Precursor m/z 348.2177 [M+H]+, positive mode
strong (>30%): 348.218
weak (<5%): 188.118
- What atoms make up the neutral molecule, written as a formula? C21H25N5
- Assign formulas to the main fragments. 188.118 C11H14N3+
- Determine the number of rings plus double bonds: 12
- What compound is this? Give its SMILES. Cc1nc2c(c(N3CC(n4c(C(C)C)nc5ccccc54)C3)n1)CCC2
- Which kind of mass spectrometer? Orbitrap ID-X
- Energy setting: NCE 20%
